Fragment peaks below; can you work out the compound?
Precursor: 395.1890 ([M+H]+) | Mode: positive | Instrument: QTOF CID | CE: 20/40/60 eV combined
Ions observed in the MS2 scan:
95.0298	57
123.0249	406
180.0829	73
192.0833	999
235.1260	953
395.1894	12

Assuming [M+H]+, what neutral mass results? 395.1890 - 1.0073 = 394.1817 Da.
Elemental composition C22H23FN4O2 (+3.1 ppm, RDBE 13), picked from 96 formulas within 10 ppm.
Annotated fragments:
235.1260 C13H16FN2O+, loss of C9H8N2O
192.0833 C11H11FNO+, loss of C11H13N3O
180.0829 C10H11FNO+, loss of C12H13N3O
123.0249 C7H4FO+, loss of C15H20N4O
95.0298 C6H4F+, loss of C16H20N4O2
The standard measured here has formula C22H23FN4O2 and structure c1ccc2nc(CCN3CCCN(C(=O)c4ccc(F)cc4)CC3)[nH]c(=O)c2c1.
